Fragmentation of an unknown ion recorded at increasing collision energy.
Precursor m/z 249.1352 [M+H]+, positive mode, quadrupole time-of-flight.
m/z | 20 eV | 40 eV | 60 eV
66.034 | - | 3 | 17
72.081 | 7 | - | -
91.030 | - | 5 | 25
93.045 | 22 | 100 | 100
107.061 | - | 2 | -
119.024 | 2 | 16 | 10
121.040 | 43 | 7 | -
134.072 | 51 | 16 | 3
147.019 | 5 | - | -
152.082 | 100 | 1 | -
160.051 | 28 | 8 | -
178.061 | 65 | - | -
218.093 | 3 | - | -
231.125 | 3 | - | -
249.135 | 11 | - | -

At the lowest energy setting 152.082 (C7H10N3O+) is the base peak; at the highest, 93.045 (C5H5N2+) is.
FRAGMENTS: 178.061 C8H8N3O2+; 160.051 C8H6N3O+; 152.082 C7H10N3O+; 134.072 C7H8N3+; 121.040 C6H5N2O+; 119.024 C6H3N2O+; 93.045 C5H5N2+; 91.030 C5H3N2+
FORMULA: C12H16N4O2
SMILES: C=C(C)CNC(=O)Nc1cccc(C(=O)NC)n1
